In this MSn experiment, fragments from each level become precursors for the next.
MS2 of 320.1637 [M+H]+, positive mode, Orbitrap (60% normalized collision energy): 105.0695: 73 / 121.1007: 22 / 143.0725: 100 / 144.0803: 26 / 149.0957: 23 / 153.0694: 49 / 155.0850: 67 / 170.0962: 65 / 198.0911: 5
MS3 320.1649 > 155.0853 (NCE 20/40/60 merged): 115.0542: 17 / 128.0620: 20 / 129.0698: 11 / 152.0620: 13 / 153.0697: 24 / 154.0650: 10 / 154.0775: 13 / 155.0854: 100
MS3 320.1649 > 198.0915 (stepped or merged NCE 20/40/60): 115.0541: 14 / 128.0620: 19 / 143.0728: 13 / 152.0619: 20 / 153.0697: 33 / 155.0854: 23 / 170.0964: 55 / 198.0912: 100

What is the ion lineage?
C21H22NO2+ -(C8H10O)-> C13H12NO+
{"formula": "C21H21NO2", "smiles": "Cc1ccc(OC(C)C(=O)Nc2ccc3ccccc3c2)c(C)c1"}
